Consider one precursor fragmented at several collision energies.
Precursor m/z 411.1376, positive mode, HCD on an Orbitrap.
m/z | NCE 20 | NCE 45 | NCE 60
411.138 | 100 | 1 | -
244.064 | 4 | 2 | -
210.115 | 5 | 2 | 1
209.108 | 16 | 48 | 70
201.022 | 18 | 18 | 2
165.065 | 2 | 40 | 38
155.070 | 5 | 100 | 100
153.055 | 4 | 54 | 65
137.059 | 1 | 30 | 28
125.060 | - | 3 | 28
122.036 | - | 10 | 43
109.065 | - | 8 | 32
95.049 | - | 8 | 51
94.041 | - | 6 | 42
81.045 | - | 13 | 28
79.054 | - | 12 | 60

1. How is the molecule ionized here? [M+H]+
2. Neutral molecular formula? C22H22N2O4S
3. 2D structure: c12ccccc1cccc2CC1=NCCN1S(=O)(=O)c1ccc(OC)c(OC)c1
4. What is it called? 1-[(3,4-dimethoxyphenyl)sulfonyl]-2-(naphthylmethyl)-2-imidazoline
